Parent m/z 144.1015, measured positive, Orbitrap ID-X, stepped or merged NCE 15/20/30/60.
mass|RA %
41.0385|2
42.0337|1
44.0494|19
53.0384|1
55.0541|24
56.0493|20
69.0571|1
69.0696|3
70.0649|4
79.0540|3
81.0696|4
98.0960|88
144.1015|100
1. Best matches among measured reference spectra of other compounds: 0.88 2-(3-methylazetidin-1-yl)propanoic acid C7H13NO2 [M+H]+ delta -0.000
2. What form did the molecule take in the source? [M+H]+
3. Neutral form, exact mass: 143.0946
4. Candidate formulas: C7H13NO2 (-2.8 ppm)
5. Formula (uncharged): C7H13NO2
6. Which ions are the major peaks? 98.0960 C6H12N+; 81.0696 C6H9+; 79.0540 C6H7+; 70.0649 C4H8N+; 56.0493 C3H6N+; 55.0541 C4H7+; 44.0494 C2H6N+
7. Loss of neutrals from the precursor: CH2O2 (formic acid (or H2O + CO)) to 98.0960
8. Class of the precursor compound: Organic acids and derivatives > Carboxylic acids and derivatives
9. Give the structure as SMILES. C1CCCC(C(=O)O)NC1
10. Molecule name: azepane-2-carboxylic acid
